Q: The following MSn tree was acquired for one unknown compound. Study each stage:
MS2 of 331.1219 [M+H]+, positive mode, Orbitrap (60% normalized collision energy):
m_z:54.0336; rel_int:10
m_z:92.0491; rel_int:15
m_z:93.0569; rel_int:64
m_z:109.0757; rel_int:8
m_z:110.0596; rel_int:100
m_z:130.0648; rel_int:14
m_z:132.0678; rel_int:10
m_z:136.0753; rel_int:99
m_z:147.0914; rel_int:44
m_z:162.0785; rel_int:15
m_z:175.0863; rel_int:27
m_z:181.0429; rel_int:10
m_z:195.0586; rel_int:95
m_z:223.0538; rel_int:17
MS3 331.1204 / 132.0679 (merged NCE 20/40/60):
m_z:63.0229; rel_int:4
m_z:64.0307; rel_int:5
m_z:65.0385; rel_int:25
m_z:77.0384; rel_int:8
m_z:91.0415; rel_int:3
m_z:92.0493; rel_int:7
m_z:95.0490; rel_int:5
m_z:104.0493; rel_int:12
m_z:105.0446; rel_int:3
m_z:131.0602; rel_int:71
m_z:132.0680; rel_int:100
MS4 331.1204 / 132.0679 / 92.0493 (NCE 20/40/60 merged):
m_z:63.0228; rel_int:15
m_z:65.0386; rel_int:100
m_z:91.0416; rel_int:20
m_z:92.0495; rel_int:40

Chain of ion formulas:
C16H19N4O2S+, minus C8H11N2O2S gives C8H8N2+, minus C2H2N gives C6H6N+
Q: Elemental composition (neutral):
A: C16H18N4O2S
Q: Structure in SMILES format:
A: Cc1nc2n(c(=O)c1C)C(CC(=O)NCc1ccccn1)CS2
